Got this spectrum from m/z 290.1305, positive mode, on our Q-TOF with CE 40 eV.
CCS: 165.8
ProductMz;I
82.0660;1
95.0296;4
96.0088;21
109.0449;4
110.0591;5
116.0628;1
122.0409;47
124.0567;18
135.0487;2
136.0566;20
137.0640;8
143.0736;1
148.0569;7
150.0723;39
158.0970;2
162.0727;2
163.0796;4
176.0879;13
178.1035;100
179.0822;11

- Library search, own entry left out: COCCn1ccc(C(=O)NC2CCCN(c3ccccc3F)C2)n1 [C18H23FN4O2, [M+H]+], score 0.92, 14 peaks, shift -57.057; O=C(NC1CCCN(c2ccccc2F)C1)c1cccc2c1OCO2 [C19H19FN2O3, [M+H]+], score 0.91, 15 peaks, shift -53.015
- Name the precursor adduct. [M+H]+
- Candidate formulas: C15H16FN3O2 (+2.0 ppm), C15H19N3OS (-5.7 ppm), C9H21ClFN3O4 (+9.6 ppm); 25 CHNOPSFCl formulas within 10 ppm
- Identify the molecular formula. C15H16FN3O2
- Tentative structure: O=C(NC1CCCN(c2ccccc2F)C1)c1ccon1
